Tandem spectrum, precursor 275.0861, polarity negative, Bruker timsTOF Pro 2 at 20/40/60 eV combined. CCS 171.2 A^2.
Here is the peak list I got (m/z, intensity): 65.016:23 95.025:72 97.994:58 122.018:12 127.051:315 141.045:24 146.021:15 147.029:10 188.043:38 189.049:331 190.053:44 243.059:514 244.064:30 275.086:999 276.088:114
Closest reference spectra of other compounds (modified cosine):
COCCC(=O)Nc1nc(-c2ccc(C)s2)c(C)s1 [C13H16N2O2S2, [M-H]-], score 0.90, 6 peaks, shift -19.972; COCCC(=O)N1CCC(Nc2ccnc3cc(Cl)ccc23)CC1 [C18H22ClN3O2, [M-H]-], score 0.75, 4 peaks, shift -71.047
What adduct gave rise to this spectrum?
[M-H]-
Based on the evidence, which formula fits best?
C14H16N2O2S
Predicted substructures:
amide, methoxy, benzene ring, thiazole
Structure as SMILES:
COCCC(=O)Nc1nc(Cc2ccccc2)cs1
